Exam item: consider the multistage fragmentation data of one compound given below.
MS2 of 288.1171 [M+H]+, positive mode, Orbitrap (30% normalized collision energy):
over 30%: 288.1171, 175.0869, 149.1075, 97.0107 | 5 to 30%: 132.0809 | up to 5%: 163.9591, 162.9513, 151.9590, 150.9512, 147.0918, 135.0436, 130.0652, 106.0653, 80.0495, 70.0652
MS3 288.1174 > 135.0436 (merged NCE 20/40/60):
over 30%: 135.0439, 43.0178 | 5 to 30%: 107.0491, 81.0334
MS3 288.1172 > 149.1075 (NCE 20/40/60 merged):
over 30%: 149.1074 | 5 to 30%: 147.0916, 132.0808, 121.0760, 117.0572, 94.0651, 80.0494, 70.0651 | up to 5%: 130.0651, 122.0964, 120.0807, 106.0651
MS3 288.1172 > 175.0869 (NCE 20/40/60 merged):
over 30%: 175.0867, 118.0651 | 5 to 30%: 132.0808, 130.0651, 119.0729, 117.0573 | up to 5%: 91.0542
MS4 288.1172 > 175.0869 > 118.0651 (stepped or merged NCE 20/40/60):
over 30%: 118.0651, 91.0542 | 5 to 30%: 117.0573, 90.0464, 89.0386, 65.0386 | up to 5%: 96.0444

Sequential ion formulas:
C15H18N3OS+ -(C6H5NOS)-> C9H13N2+
C15H18N3OS+ -(C5H7NS)-> C10H11N2O+ -(C2H3NO)-> C8H8N+
Formula: C15H17N3OS
Smiles: O=C(NCc1ccsc1)N1CCCC1c1cccnc1
